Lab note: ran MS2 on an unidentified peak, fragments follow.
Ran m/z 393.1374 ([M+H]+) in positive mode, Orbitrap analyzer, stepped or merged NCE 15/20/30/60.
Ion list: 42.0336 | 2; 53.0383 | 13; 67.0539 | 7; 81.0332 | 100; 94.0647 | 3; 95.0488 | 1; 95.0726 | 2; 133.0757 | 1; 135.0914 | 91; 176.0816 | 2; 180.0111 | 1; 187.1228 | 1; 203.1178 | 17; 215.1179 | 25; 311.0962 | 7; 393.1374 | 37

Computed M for [M+H]+: 393.1374 - 1.0073 = 392.1301
74 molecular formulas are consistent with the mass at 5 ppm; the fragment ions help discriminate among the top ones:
C13H16N10O5 -1.0 ppm, 100%
C18H18F2N4O4 +1.3 ppm, 100%
C21H20N4O2S -1.5 ppm, 100%
Fragment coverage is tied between C21H20N4O2S and C13H16N10O5; the assignment is C21H20N4O2S (-1.5 ppm, RDBE 14).
Top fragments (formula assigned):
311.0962 C16H15N4OS+, loss of C5H6O
215.1179 C13H15N2O+, loss of C8H6N2OS
135.0914 C8H11N2+, loss of C13H10N2O2S
94.0647 C6H8N+, loss of C15H13N3O2S
81.0332 C5H5O+, loss of C16H16N4OS
53.0383 C4H5+, loss of C17H16N4O2S
Likely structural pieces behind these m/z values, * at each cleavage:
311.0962 *N(Cc1nn(C)c2c1CCC2)C(=O)c1nc2ccccc2s1
135.0914 *Cc1nn(C)c2c1CCC2
81.0332 *Cc1ccco1
So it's c12ccccc1sc(C(=O)N(Cc1ccco1)Cc1nn(C)c3c1CCC3)n2, which fits C21H20N4O2S.
